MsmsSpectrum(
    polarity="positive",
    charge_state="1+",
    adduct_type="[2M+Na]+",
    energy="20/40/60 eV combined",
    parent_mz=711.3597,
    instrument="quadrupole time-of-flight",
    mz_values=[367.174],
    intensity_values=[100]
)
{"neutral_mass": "344.1848", "formula": "C18H24N4O3"}
